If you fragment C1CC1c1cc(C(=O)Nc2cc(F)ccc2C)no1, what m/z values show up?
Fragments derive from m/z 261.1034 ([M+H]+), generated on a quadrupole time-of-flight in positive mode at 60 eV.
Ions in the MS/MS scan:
(69.034, 52)  (77.039, 89)  (83.029, 100)  (95.030, 26) [C6H4F+]  (97.045, 61) [C6H6F+]  (104.049, 12) [C7H6N+]  (109.045, 93) [C7H6F+]  (124.056, 94) [C7H7FN+]  (136.039, 33) [C7H6NO2+]  (149.051, 10)  (152.051, 14) [C8H7FNO+].
CCS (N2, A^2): 159.2
